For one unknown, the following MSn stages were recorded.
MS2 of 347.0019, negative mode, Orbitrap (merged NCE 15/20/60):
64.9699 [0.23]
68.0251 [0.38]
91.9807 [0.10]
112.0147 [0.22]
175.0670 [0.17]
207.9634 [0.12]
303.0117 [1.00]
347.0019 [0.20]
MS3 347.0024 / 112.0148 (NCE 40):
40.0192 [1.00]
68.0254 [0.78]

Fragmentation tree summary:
C11H9ClFN4O4S-, minus C8H7ClFNO2S gives C3H2N3O2-
1. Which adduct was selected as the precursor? [M-H]-
2. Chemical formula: C11H10ClFN4O4S
3. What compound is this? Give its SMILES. O=C(O)c1cn(CCNS(=O)(=O)c2ccc(F)c(Cl)c2)nn1
